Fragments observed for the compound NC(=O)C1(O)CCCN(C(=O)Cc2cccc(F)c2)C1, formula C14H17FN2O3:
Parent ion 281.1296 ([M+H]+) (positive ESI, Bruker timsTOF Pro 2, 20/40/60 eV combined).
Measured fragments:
# ProductMz,int,Annotation
83.0294,12,
84.0811,10,C5H10N+
100.0761,76,C5H10NO+
109.0451,93,C7H6F+
127.0869,17,C6H11N2O+
145.0977,100,C6H13N2O2+
236.1079,21,C13H15FNO2+
281.1299,26,C14H18FN2O3+
CCS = 159.7
